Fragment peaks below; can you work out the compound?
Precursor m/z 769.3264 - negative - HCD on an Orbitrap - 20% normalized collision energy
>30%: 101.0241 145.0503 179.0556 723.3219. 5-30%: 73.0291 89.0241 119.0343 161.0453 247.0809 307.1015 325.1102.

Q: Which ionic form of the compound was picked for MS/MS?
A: [M+HCOO]-
Q: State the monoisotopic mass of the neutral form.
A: 724.3306
Q: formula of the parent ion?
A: C37H53O17-
Q: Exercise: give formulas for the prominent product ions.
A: 723.3219 C36H51O15-; 247.0809 C10H15O7-; 179.0556 C6H11O6-; 145.0503 C6H9O4-; 101.0241 C4H5O3-
Q: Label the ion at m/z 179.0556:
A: C6H11O6-
Q: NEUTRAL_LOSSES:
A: CH2O2 (formic acid from the adduct) to 723.3219
Q: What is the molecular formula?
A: C36H52O15
Q: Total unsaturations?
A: 11
Q: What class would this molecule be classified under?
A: Lipids and lipid-like molecules > Steroids and steroid derivatives > Steroid lactones
Q: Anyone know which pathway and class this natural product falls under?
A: Terpenoids > Steroids
Q: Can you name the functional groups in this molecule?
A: aldehyde, alcohol, glycoside, steroid-type tetracycle
Q: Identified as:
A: Hellebrin
Q: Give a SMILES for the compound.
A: CC1OC(OC2CCC3(C=O)C4CCC5(C)C(c6ccc(=O)oc6)CCC5(O)C4CCC3(O)C2)C(O)C(O)C1OC1OC(CO)C(O)C(O)C1O
